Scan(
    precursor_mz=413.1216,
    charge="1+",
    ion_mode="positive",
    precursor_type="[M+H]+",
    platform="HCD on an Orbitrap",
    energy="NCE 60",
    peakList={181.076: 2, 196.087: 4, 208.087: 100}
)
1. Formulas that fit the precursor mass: C17H29ClO5S2 (-0.4 ppm), C19H26ClN2O2PS (+0.5 ppm), C21H15F3N4O2 (-0.9 ppm), C18H24F4O2S2 (-2.6 ppm), C12H24ClF3N4O4S (-3.8 ppm); 113 CHNOPSFCl formulas within 5 ppm
2. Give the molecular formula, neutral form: C21H15F3N4O2
3. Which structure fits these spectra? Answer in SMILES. O=C(Cn1c(-c2ccccn2)nc2ccccc21)Nc1ccc(OC(F)(F)F)cc1
